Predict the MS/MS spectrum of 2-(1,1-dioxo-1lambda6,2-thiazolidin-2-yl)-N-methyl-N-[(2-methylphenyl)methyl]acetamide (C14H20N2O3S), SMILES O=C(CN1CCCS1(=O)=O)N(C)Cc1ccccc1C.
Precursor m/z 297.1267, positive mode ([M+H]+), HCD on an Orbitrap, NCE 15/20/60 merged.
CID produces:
79.054 : 9 <C6H7+>; 95.049 : 5; 103.055 : 6 <C8H7+>; 105.070 : 100 <C8H9+>; 297.127 : 4 <C14H21N2O3S+>
